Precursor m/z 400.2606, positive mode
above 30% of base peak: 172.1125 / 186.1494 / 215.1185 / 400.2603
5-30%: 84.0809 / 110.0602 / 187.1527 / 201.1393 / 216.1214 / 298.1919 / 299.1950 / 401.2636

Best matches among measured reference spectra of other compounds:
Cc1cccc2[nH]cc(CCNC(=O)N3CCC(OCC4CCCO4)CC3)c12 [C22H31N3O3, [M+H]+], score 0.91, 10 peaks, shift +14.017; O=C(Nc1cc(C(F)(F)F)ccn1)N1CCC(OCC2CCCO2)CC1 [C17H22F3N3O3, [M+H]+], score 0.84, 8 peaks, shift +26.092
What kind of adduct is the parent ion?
[M+H]+
Possible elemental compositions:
C15H35ClFN7O2 (+2.1 ppm), C23H33N3O3 (+2.8 ppm), C18H39F2N3S2 (-5.1 ppm); 44 CHNOPSFCl formulas within 10 ppm
Neutral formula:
C23H33N3O3
Marker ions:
84.0809 = tetrahydropyridinium (piperidine type)
Output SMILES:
Cc1ccc2c(CCNC(=O)N3CCC(OCC4CCCO4)CC3)cn(C)c2c1
Instrument:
Bruker timsTOF Pro 2
CE:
20 eV
CCS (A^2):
193.6
